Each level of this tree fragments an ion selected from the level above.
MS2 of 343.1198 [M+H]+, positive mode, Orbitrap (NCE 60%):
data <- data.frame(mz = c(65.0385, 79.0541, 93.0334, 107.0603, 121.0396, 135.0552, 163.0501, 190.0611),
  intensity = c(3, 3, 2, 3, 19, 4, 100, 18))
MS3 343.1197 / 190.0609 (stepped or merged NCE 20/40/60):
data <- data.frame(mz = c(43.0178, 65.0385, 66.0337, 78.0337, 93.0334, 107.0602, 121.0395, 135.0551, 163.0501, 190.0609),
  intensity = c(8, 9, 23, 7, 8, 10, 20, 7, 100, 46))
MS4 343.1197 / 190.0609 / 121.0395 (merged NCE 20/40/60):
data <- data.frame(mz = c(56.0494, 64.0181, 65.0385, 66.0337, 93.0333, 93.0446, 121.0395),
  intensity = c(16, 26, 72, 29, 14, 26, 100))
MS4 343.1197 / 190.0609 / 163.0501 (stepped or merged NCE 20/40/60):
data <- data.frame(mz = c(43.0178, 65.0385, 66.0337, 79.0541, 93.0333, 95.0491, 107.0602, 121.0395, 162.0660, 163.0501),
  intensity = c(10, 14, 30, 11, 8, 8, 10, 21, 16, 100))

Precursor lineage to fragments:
C17H16FN4O3+, minus C8H8FNO gives C9H8N3O2+, minus C3H3NO gives C6H5N2O+
C17H16FN4O3+, minus C8H8FNO gives C9H8N3O2+, minus CHN gives C8H7N2O2+
formula: C17H15FN4O3
smiles: Cc1ccc(F)c(NC(=O)Cn2cc(-c3nnc(C)o3)ccc2=O)c1
name: N-(2-FLUORO-5-METHYLPHENYL)-2-[5-(5-METHYL-1,3,4-OXADIAZOL-2-YL)-2-OXO-1,2-DIHYDROPYRIDIN-1-YL]ACETAMIDE
